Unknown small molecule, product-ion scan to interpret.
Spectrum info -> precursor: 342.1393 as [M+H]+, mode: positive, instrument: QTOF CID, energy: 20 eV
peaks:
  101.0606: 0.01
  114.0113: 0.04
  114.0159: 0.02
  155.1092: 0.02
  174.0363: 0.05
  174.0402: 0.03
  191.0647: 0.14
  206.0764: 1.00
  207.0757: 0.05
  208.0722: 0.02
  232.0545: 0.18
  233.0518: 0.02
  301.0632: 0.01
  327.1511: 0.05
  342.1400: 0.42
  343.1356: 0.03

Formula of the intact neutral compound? C17H19N5OS. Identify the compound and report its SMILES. Cc1ccc(Cc2nnc(NC(=O)NC3CCCC3C#N)s2)cc1.
